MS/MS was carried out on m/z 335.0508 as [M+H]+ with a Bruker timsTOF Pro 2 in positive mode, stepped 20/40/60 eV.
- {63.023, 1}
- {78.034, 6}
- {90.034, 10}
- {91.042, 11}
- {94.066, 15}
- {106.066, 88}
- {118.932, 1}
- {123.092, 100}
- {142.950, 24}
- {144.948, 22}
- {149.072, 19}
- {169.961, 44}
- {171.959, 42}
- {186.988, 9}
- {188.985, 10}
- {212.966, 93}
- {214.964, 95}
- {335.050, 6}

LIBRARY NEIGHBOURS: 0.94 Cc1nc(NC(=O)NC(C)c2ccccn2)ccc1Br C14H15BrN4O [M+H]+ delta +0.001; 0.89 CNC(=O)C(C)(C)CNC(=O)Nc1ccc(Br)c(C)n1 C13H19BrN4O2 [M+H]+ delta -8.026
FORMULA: C14H15BrN4O
SMILES: Cc1nc(NC(=O)NCCc2ccccn2)ccc1Br
